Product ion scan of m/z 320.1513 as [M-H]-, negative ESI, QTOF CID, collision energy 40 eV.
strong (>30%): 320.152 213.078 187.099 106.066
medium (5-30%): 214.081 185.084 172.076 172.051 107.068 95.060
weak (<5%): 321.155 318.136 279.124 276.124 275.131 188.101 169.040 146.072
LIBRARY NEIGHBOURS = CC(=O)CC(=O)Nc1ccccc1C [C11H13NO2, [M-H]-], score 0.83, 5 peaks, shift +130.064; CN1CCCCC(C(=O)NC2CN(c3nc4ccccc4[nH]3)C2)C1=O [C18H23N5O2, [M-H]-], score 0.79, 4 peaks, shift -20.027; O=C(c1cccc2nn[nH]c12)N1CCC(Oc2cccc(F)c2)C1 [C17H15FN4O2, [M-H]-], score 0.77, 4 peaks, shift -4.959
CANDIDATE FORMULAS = C18H19N5O (-1.2 ppm), C10H21ClFN9 (-2.1 ppm), C16H24N3O2P (-6.3 ppm); 25 CHNOPSFCl formulas within 10 ppm
FORMULA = C18H19N5O
PRECURSOR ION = C18H18N5O-
NAME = N-[6-(3,5-dimethyl-1H-pyrazol-1-yl)pyridin-3-yl]-2,6-dimethylpyridine-3-carboxamide
SMILES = Cc1ccc(C(=O)Nc2ccc(-n3nc(C)cc3C)nc2)c(C)n1
